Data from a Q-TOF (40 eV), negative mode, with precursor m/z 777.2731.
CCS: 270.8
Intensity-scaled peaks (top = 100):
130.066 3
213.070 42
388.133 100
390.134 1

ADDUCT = [2M-H]-
NEUTRAL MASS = 389.1409
FORMULA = C19H23N3O4S
FRAGMENTS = 388.133 C19H22N3O4S-; 213.070 C9H13N2O2S-; 130.066 C9H8N-
GROUPS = carboxylic acid, sulfonamide, benzene ring, imidazole
SMILES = CCc1nc(S(=O)(=O)N2Cc3ccccc3CC2C(=O)O)cn1CC1CC1
